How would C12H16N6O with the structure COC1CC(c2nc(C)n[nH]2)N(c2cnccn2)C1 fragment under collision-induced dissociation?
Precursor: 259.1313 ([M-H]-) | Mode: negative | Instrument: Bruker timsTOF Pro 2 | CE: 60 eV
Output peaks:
#Peak m/z,Rel. Int.,assignment
90.0344,43,
91.0296,69,C5H3N2-
94.0420,999,C4H4N3-
108.0552,148,C5H6N3-
120.0575,96,C6H6N3-
122.0742,40,C6H8N3-
132.0559,75,C7H6N3-
CCS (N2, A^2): 163.1
